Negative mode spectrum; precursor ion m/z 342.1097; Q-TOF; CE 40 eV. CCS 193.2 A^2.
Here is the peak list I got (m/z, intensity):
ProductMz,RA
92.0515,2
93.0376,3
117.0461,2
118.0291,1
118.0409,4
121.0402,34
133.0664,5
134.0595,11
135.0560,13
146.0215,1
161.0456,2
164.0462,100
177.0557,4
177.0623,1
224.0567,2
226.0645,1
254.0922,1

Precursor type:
[M-H]-
Mass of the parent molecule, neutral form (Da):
343.1168
Ion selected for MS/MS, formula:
C17H16N3O5-
Major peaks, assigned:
177.0557 C10H9O3-; 164.0462 C7H6N3O2-; 134.0595 C8H8NO-; 133.0664 C9H9O-; 121.0402 C6H5N2O-; 118.0409 C6H4N3-
How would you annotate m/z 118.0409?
C6H4N3-
What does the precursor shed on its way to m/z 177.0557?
C7H7N3O2
Neutral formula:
C17H17N3O5
What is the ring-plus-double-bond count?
11
Key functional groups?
carboxylic acid, amide, methoxy, benzene ring, pyridine
What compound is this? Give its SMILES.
COc1ccc(C(CC(=O)O)NC(=O)c2ccc(C(N)=O)cn2)cc1
Proper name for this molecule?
3-[(5-carbamoylpyridin-2-yl)formamido]-3-(4-methoxyphenyl)propanoic acid
